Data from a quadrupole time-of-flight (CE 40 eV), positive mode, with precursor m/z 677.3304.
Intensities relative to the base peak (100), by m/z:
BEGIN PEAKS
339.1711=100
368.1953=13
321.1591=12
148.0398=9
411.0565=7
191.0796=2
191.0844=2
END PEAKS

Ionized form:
[2M+H]+
Based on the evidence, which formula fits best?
C20H22N2O3
Q: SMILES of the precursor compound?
NC(=O)c1ccc(C(=O)N2CCC(c3ccccc3)C(CO)C2)cc1
